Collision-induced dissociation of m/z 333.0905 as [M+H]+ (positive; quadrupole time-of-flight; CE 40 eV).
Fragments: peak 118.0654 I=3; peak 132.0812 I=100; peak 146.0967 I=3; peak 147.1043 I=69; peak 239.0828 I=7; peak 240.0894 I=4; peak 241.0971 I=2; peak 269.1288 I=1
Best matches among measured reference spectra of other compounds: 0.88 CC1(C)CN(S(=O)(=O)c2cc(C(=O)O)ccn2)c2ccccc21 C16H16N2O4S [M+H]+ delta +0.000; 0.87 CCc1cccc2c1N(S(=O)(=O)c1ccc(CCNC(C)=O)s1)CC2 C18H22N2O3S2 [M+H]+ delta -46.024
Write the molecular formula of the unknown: C16H16N2O4S
If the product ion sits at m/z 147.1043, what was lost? C6H4NO4S
Which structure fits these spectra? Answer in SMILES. c1cnc(S(=O)(=O)N2CCc3cc(CC)ccc32)cc1C(=O)O
